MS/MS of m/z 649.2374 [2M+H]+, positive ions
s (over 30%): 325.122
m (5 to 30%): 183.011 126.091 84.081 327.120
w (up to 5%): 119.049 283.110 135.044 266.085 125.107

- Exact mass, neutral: 324.1144
- Write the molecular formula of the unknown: C15H20N2O4S
- Any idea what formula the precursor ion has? C30H41N4O8S2+
- Fragment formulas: 325.122 C15H21N2O4S+; 183.011 C8H7O3S+; 126.091 C7H12NO+
- Structure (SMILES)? CC(=O)N1CCC(NS(=O)(=O)c2ccc3c(c2)CCO3)CC1
- Compound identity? N-(1-acetylpiperidin-4-yl)-2,3-dihydro-1-benzofuran-5-sulfonamide
- Instrument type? Bruker timsTOF Pro 2
- CE: stepped 20/40/60 eV
- CCS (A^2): 241.7
